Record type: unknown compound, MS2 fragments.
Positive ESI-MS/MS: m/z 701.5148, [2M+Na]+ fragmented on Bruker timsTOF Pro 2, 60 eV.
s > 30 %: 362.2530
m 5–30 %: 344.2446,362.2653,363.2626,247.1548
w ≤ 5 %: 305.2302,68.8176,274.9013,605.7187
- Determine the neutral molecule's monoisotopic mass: 339.2634
- The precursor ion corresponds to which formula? C34H66N10NaO4+
- Annotate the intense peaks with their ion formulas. 362.2530 C17H33N5NaO2+, 247.1548 C13H19N4O+
- Which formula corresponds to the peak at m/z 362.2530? C17H33N5NaO2+
- Write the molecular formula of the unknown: C17H33N5O2
- How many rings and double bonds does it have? 4
- Functional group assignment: amide, primary amine
- SMILES: NCC(CNC(=O)C1(N)CCCCC1)NC(=O)C1(N)CCCCC1
